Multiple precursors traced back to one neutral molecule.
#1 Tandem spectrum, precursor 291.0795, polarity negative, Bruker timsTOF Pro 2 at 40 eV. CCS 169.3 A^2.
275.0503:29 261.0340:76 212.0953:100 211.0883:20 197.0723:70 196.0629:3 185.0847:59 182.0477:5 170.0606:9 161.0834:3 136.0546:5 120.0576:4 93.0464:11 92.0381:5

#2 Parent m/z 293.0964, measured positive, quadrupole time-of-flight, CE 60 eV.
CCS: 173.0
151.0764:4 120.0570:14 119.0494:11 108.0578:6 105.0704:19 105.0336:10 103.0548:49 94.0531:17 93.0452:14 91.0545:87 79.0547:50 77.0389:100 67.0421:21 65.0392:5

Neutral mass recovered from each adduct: 292.0868 from 291.0795 as [M-H]-, 292.0891 from 293.0964 as [M+H]+.
Which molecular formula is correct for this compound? C14H16N2O3S. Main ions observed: from the [M-H]- precursor, 275.0503 C13H11N2O3S-; 261.0340 C12H9N2O3S-; 120.0576 C8H8O-; 93.0464 C5H5N2-; 92.0381 C5H4N2-. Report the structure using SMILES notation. c1(S(=O)(=O)Nc2ccncc2)ccc(OC)c(CC)c1.
